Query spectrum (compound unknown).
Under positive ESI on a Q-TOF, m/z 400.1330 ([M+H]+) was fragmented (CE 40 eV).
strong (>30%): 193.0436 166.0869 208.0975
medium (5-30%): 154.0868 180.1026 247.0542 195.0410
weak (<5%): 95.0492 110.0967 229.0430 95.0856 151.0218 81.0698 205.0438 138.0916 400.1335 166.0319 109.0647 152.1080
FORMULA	C20H21N3O4S
SMILES	O=C(CCN1C(=O)C2CCCCC2C1=O)Nc1nc(-c2ccc(O)cc2)cs1
